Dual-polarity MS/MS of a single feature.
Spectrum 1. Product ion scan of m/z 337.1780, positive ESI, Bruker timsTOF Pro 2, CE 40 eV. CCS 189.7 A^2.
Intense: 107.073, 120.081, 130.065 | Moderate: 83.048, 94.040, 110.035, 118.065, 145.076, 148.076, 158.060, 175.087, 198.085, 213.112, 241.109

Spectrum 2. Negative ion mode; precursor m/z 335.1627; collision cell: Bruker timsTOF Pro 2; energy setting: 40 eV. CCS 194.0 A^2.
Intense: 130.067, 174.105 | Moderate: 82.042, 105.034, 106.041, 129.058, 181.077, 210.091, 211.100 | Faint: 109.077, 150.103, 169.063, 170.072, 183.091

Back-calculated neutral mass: 336.1707 from 337.1780 as [M+H]+, 336.1700 from 335.1627 as [M-H]-.
Which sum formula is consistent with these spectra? C18H20N6O
Top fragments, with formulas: from the [M-H]- precursor, 170.072 C10H8N3-; 109.077 C6H9N2-; 106.041 C5H4N3-; 82.042 C3H4N3-
Candidate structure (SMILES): Cc1cccc(-n2cc(C(=O)Nc3ccnn3C3CCCC3)nn2)c1
